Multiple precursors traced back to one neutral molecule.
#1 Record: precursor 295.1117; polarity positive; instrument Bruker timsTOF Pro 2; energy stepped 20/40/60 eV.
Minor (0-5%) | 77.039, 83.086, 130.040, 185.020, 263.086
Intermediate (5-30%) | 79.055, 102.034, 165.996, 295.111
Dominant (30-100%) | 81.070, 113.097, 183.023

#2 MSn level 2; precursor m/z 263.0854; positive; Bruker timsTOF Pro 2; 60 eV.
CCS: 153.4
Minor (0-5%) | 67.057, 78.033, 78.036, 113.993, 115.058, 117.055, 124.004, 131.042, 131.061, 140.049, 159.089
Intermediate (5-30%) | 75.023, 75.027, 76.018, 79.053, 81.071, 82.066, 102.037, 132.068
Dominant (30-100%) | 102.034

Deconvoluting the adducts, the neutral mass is 294.1044 from 295.1117 as [M+H]+; 294.1043 from 263.0854 as [M+H-CH3OH]+.
{"formula": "C14H18N2O3S", "fragments": "from the [M+H-CH3OH]+ precursor, 102.037 C4H8NS+, 102.034 C7H4N+, 81.071 C6H9+, 79.053 C6H7+, 75.023 C6H3+", "smiles": "COC1CCCCC1NS(=O)(=O)c1ccccc1C#N"}
